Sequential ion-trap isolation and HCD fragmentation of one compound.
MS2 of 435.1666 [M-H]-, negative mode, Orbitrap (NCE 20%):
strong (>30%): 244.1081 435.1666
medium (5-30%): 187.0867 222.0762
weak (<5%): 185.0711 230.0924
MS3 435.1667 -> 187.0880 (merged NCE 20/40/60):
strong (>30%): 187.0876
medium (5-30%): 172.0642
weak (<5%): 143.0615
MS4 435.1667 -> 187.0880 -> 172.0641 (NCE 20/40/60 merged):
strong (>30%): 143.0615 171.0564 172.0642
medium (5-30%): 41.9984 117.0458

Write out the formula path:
C23H23N4O5- -(C12H12N2O4)-> C11H11N2O- -(CH3)-> C10H8N2O-
Identify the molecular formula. C23H24N4O5. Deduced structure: CCOC(=O)c1cccc(NC(=O)Cn2c(=O)c(CCC(=O)NC)nc3ccccc32)c1. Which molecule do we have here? ETHYL 3-(2-{3-[2-(METHYLCARBAMOYL)ETHYL]-2-OXO-1,2-DIHYDROQUINOXALIN-1-YL}ACETAMIDO)BENZOATE.
